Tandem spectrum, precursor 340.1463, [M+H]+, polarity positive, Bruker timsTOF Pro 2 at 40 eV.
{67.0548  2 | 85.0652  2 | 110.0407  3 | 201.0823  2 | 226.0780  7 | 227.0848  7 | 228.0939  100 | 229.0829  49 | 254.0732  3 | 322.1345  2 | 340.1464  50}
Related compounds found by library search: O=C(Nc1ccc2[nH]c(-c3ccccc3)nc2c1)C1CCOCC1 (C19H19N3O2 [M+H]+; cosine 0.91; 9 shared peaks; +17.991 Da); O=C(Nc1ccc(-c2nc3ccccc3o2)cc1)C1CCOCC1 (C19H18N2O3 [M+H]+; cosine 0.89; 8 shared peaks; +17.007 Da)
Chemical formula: C19H18FN3O2
Name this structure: N-[4-(5-fluoro-1H-1,3-benzodiazol-2-yl)phenyl]oxane-4-carboxamide
Structure, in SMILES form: O=C(Nc1ccc(-c2nc3cc(F)ccc3[nH]2)cc1)C1CCOCC1
